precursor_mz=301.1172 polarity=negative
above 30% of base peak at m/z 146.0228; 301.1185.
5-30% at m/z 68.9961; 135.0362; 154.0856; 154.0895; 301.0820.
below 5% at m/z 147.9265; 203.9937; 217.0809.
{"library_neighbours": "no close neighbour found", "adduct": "[M-H]-", "formula": "C14H17F3N2O2", "precursor_ion": "C14H16F3N2O2-", "fragments": "146.0228 C6H3F3N-; 68.9961 CF3-", "smiles": "O=C(NCC(O)C1CCCC1)c1cccnc1C(F)(F)F", "instrument": "Bruker timsTOF Pro 2", "collision_energy": "stepped 20/40/60 eV", "ccs": "177.2"}
